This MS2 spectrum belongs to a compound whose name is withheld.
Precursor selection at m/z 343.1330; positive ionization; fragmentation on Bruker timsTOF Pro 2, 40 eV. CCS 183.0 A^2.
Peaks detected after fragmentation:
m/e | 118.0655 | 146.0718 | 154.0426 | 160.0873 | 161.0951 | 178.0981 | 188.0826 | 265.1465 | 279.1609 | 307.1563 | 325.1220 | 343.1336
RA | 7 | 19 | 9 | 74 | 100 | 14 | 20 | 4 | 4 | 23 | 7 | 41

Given [M+H]+, one obtains M = 343.1330 - 1.0073 = 342.1257 Da.
Candidates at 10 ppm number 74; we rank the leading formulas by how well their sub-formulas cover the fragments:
C15H20ClFN4O2 -0.5 ppm, 100%
C18H19ClN4O +2.9 ppm, 100%
C17H19N4O2P +3.4 ppm, 92%
Parsimony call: C18H19ClN4O (+2.9 ppm, RDBE 11) beats C15H20ClFN4O2, which covers the fragments equally but needs more heteroatom kinds.
Taking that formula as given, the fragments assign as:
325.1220 C18H18ClN4+, loss of water (H2O)
307.1563 C18H19N4O+, loss of hydrogen chloride (ClH)
279.1609 C17H19N4+, loss of CHClO
265.1465 C16H17N4+, loss of C2H3ClO
188.0826 C10H10N3O+, loss of C8H10ClN
160.0873 C9H10N3+, loss of C9H10ClNO
154.0426 C8H9ClN+, loss of C10H11N3O
146.0718 C8H8N3+, loss of C10H12ClNO
118.0655 C8H8N+, loss of C10H12ClN3O
These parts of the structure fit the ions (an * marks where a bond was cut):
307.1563 *c1cc(C)cc(C)c1NC(=O)c1cc(C)nc2c1c(C)nn2C
188.0826 *C(=O)c1cc(C)nc2c1c(C)nn2C
160.0873 *c1cc(C)nc2c1c(C)nn2C
154.0426 *Nc1c(C)cc(C)cc1Cl
Match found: C18H19ClN4O / Cc1cc(C)c(NC(=O)c2cc(C)nc3c2c(C)nn3C)c(Cl)c1
